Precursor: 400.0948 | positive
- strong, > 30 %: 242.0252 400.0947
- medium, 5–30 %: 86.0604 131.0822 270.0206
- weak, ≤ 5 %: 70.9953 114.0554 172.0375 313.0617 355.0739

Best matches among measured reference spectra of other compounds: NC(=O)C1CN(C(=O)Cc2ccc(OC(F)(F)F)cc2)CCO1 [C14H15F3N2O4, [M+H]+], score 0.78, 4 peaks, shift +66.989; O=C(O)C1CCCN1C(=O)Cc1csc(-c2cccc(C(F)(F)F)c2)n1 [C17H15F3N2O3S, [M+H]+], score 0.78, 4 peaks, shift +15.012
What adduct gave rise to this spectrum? [M+H]+
Formula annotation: C17H16F3N3O3S
Note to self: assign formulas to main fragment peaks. 355.0739 C16H14F3N2O2S+; 270.0206 C12H7F3NOS+; 131.0822 C5H11N2O2+; 86.0604 C4H8NO+
Any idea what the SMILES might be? NC(=O)C1CN(C(=O)Cc2csc(-c3cccc(C(F)(F)F)c3)n2)CCO1
Which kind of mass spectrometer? Bruker timsTOF Pro 2
Collision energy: stepped 20/40/60 eV
Collision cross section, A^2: 184.4
